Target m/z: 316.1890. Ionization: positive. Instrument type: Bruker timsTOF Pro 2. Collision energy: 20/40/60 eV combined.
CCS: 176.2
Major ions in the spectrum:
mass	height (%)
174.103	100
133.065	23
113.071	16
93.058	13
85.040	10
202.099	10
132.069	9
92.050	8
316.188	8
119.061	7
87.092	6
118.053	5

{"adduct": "[M+H]+", "formula": "C15H21N7O", "fragments": "113.071 C5H9N2O+; 93.058 C6H7N+; 85.040 C3H5N2O+", "smiles": "n1nnc(NC(CC)C(=O)N2CCC(N)C2)n1-c1ccccc1", "name": "1-(3-aminopyrrolidin-1-yl)-2-[(1-phenyl-1H-1,2,3,4-tetrazol-5-yl)amino]butan-1-one"}
